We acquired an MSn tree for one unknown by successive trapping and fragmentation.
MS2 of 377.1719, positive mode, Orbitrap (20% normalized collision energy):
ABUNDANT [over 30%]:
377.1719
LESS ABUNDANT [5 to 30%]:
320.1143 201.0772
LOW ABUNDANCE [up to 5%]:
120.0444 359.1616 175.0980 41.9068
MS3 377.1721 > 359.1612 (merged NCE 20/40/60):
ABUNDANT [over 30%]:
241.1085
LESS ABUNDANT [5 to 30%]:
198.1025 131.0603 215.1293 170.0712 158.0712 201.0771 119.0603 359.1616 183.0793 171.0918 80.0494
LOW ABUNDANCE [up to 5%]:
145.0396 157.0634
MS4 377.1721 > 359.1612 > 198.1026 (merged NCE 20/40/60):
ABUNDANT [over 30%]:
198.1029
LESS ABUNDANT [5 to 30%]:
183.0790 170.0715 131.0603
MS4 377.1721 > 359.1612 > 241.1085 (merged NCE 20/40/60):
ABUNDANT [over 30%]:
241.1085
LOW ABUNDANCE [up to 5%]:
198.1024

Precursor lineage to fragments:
C20H21N6O2+ -(H2O)-> C20H19N6O+ -(C8H7N3O)-> C12H12N3+
C20H21N6O2+ -(H2O)-> C20H19N6O+ -(C7H6N2)-> C13H13N4O+
ADDUCT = [M+H]+
FORMULA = C20H20N6O2
SMILES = O=C(NCc1cccnc1-n1ccnc1)Nc1cccc(C(=O)NC2CC2)c1
